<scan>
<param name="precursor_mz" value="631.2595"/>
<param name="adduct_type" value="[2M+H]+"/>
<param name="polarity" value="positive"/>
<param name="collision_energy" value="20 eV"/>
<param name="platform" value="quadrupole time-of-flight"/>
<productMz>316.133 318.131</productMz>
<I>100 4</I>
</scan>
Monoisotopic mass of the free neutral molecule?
315.1253
Anyone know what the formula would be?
C13H21N3O4S
Total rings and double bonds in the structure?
5
